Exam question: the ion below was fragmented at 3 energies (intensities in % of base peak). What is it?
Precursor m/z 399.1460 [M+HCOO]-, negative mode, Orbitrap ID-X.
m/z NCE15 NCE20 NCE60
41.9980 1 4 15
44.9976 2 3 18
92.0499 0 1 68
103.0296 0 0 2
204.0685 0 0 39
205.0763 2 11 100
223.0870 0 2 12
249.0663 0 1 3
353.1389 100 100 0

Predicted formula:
C22H18N4O
Candidate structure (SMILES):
O=C(NCCc1ccncc1)c1cc(-c2ccccn2)nc2ccccc12
Which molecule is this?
2-(pyridin-2-yl)-N-[2-(pyridin-4-yl)ethyl]quinoline-4-carboxamide
